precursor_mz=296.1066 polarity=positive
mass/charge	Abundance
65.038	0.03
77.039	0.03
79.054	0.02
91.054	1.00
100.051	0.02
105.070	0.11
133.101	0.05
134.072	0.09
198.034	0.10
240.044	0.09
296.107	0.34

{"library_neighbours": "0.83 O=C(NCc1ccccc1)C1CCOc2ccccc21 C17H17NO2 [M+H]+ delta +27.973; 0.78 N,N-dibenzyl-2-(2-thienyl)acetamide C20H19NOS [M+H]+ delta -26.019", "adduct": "[M+H]+", "neutral_mass": "295.0991", "formula": "C13H17N3O3S", "fragments": "240.044 C9H10N3O3S+; 198.034 C7H8N3O2S+; 133.101 C10H13+", "diagnostic_ions": "77.039 = phenyl", "rdbe": "7", "smiles": "Cc1nc(NS(=O)(=O)c2ccccc2C(C)(C)C)no1", "instrument": "Bruker timsTOF Pro 2", "collision_energy": "20/40/60 eV combined", "ccs": "165.0"}
